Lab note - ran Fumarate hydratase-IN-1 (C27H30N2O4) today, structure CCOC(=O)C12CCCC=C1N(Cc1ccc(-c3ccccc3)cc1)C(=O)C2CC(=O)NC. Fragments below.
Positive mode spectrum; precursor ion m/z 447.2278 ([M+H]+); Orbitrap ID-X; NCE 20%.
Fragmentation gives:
intense (above 30% of base peak) at m/z 167.086 [C13H11+].
moderate (5-30%) at m/z 388.193 [C25H26NO3+]	416.188 [C26H26NO4+]	447.230 [C27H31N2O4+].
faint (below 5%) at m/z 342.151 [C23H20NO2+]	373.193 [C24H25N2O2+].
